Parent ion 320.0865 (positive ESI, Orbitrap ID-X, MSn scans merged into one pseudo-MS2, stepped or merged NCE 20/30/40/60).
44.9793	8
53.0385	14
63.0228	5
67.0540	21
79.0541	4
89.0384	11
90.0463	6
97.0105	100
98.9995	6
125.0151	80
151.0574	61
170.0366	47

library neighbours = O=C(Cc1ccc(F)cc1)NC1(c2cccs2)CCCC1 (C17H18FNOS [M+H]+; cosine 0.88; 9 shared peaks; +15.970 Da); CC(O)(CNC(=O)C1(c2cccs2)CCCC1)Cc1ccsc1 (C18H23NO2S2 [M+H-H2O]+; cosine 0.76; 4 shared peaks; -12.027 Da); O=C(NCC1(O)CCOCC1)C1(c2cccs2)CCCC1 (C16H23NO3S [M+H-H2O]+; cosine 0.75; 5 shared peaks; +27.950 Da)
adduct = [M+H]+
formula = C17H18ClNOS
diagnostic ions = 125.0151 = chlorobenzyl
smiles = O=C(Cc1ccccc1Cl)NC1(c2cccs2)CCCC1
